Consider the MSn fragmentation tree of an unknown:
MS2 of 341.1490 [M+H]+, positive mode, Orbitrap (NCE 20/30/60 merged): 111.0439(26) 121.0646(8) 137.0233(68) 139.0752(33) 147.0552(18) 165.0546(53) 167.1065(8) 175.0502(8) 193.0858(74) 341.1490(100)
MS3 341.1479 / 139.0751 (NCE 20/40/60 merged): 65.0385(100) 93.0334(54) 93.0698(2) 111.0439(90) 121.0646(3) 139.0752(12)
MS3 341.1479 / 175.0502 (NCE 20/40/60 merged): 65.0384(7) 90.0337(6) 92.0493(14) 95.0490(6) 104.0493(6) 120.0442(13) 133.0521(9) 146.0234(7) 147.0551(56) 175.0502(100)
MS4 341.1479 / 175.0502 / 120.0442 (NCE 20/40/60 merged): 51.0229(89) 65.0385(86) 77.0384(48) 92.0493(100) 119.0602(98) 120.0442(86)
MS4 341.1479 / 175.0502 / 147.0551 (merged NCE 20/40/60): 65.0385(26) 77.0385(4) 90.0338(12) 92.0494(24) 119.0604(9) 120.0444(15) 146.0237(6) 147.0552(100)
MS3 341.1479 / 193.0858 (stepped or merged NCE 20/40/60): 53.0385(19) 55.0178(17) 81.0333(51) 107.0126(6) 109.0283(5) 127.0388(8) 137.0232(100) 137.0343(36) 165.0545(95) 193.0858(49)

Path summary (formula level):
C19H21N2O4+, minus C11H10N2O2 gives C8H11O2+
C19H21N2O4+, minus C10H14O2 gives C9H7N2O2+, minus C2HNO gives C7H6NO+
C19H21N2O4+, minus C10H14O2 gives C9H7N2O2+, minus CO gives C8H7N2O+
C19H21N2O4+, minus C8H8N2O gives C11H13O3+
Determine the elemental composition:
C19H20N2O4
Output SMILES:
CCOc1ccc(C(=O)Nc2ccc3c(c2)CC(=O)N3)cc1OCC
